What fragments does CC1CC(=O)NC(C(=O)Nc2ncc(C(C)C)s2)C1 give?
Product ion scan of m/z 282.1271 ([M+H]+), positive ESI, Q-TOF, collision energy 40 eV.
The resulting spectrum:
M/Z|Height|ion
69.034|21|C4H5O+
101.017|12|C3H5N2S+
112.076|18|C6H10NO+
127.033|3|C5H7N2S+
128.041|11|C5H8N2S+
143.064|100|C6H11N2S+
145.061|6|
169.080|10|C8H13N2S+
